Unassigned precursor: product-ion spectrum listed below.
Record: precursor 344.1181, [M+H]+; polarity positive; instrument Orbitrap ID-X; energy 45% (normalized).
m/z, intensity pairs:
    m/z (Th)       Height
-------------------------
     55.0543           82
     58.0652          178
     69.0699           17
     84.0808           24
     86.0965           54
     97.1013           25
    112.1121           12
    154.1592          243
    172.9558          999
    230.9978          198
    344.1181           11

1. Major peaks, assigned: 230.9978 C10H9Cl2O2+, 172.9558 C7H3Cl2O+, 154.1592 C10H20N+, 86.0965 C5H12N+, 58.0652 C3H8N+, 55.0543 C4H7+
2. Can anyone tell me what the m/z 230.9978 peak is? C10H9Cl2O2+
3. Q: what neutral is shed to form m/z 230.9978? C7H15N
4. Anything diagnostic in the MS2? 84.0808 = tetrahydropyridinium (piperidine type)
5. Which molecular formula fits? C17H23Cl2NO2
6. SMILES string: CC(CN1C(C)CCCC1C)OC(=O)c1ccc(Cl)cc1Cl
